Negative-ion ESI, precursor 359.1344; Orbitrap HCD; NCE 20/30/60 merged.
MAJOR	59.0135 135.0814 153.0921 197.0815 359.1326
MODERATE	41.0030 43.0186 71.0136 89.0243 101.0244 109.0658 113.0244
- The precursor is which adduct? [M-H]-
- Exact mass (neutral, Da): 360.1420
- Molecular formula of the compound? C16H24O9
- State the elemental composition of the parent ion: C16H23O9-
- Groups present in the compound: carboxylic acid, alcohol, glycoside
- In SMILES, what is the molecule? CC1CCC2C(C(=O)O)=COC(OC3OC(CO)C(O)C(O)C3O)C12
- Anyone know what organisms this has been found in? Argylia radiata, Nepeta cataria, among others
